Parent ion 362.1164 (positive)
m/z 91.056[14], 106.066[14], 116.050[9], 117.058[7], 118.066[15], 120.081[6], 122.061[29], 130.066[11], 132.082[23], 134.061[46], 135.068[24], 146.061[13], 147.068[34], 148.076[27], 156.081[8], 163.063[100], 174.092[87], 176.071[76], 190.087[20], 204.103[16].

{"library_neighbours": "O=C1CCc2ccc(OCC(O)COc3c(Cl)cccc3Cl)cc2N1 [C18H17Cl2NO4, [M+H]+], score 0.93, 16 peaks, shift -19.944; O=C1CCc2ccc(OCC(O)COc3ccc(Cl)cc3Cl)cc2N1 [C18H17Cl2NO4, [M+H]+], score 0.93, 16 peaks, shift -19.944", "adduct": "[M+H]+", "neutral_mass": "361.1081", "formula": "C19H20ClNO4", "fragments": "176.071 C10H10NO2+, 174.092 C11H12NO+, 163.063 C9H9NO2+", "smiles": "O=C1CCc2cc(OCC(O)COc3cc(C)ccc3Cl)ccc2N1", "name": "6-[3-(2-chloro-5-methylphenoxy)-2-hydroxypropoxy]-1,2,3,4-tetrahydroquinolin-2-one", "instrument": "Bruker timsTOF Pro 2", "collision_energy": "60 eV", "ccs": "215.7"}
